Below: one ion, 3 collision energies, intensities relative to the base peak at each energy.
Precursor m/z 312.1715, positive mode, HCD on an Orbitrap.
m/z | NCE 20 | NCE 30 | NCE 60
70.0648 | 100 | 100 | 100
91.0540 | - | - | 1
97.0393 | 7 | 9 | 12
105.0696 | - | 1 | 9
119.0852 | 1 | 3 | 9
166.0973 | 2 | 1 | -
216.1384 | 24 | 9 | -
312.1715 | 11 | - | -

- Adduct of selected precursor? [M+H]+
- What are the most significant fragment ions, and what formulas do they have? 216.1384 C14H18NO+, 97.0393 C4H5N2O+, 70.0648 C4H8N+
- Best-fit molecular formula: C18H21N3O2
- SMILES: Cc1cccc(CCC(=O)N2CCC(Oc3ncccn3)C2)c1
